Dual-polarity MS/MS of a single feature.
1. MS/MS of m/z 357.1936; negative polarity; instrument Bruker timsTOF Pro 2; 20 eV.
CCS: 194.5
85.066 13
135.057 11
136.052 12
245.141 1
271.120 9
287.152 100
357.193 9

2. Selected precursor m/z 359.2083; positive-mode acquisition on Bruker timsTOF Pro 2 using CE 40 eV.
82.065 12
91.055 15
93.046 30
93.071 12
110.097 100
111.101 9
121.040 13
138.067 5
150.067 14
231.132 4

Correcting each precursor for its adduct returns 358.2009 from 357.1936 as [M-H]-, 358.2010 from 359.2083 as [M+H]+.
formula	C19H26N4O3
fragments	from the [M+H]+ precursor, 150.067 C7H8N3O+; 121.040 C6H5N2O+; 110.097 C7H12N+; 93.046 C5H5N2+; 91.055 C7H7+
smiles	Cc1cnc(C(=O)N2CCC(NC(=O)CC3(O)CCC3)C23CCC3)cn1
